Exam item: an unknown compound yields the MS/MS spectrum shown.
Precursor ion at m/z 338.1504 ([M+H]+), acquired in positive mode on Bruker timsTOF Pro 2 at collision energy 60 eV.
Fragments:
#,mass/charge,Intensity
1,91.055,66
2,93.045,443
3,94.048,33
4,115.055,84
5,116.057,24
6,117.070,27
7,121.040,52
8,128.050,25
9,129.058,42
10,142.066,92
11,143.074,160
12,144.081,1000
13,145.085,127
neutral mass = 337.1426
precursor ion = C19H20N3O3+
fragments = 144.081 C10H10N+, 143.074 C10H9N+, 93.045 C5H5N2+
formula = C19H19N3O3
groups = ester; amide; benzene ring; pyridine; indole
smiles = CCOC(=O)c1ncccc1NC(=O)Cc1c[nH]c2c(C)cccc12
